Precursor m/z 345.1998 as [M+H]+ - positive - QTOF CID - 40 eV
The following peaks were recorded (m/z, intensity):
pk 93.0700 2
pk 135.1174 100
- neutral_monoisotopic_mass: 344.1922
- Formula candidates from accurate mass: C20H28N2OS (+0.8 ppm), C19H30ClFO2 (+2.0 ppm), C18H33O2PS (-4.0 ppm), C13H25FN8S (+5.3 ppm); 40 CHNOPSFCl formulas within 10 ppm
- Neutral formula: C20H28N2OS
- What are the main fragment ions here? 135.1174 C10H15+
- Structural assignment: Cc1csc(C2CCN(C(=O)C34CC5CC(CC(C5)C3)C4)CC2)n1
- Identify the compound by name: 1-(adamantane-1-carbonyl)-4-(4-methyl-1,3-thiazol-2-yl)piperidine
